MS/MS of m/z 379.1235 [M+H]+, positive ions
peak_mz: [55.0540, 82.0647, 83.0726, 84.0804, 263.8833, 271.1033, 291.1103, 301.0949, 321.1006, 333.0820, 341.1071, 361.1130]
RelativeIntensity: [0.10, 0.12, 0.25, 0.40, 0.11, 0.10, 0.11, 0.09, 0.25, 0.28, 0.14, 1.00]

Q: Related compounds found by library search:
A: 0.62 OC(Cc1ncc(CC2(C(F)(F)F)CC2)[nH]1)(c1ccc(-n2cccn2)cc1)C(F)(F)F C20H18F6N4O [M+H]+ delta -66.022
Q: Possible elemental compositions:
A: C17H16F6N2O (-1.2 ppm), C12H23ClN8S2 (-3.5 ppm), C12H22N6O4S2 (+4.8 ppm); 69 CHNOPSFCl formulas within 5 ppm
Q: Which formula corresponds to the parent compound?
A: C17H16F6N2O
Q: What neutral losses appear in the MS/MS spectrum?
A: H2O (water) to 361.1130
Q: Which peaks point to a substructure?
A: 84.0804 = tetrahydropyridinium (piperidine type)
Q: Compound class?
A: 4-quinolinemethanols
Q: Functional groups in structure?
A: alcohol, secondary amine, benzene ring, pyridine, piperidine, trifluoromethyl
Q: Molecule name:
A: mefloquine
Q: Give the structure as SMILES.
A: OC(c1cc(C(F)(F)F)nc2c(C(F)(F)F)cccc12)C1CCCCN1
Q: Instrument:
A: Orbitrap ID-X
Q: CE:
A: NCE 45%
